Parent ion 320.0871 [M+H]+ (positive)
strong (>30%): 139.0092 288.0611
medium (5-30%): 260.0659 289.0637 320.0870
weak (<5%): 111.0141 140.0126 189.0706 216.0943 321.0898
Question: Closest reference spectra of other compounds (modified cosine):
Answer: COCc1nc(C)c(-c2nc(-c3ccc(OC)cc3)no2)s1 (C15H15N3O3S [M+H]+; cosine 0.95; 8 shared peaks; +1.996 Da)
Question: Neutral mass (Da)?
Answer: 319.0791
Question: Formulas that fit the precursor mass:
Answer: C7H16ClF2N7OS (+1.4 ppm), C15H14FN3O2S (+2.3 ppm), C9H16F3N3O4S (-4.8 ppm), C10H23ClNO4PS (+7.6 ppm); 67 CHNOPSFCl formulas within 10 ppm
Question: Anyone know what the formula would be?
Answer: C15H14FN3O2S
Question: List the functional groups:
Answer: methoxy; benzene ring; thiazole; aryl fluoride
Question: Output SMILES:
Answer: COCc1nc(C)c(-c2nc(-c3ccc(F)c(C)c3)no2)s1
Question: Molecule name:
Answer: 3-(4-fluoro-3-methylphenyl)-5-[2-(methoxymethyl)-4-methyl-1,3-thiazol-5-yl]-1,2,4-oxadiazole
Question: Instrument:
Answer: Bruker timsTOF Pro 2
Question: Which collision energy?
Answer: 20 eV
Question: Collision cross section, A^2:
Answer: 178.8
